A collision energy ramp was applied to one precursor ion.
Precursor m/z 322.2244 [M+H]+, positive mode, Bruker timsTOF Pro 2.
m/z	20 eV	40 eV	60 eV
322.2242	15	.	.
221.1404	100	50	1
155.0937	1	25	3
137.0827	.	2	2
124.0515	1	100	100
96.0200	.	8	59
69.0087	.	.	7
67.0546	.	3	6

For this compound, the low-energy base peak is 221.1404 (C11H17N4O+) and the high-energy base peak is 124.0515 (C5H6N3O+).
Question: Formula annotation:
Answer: C16H27N5O2
Question: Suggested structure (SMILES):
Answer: CCn1ncc(C(=O)N(C)C2CCCC2N2CCC(OC)C2)n1
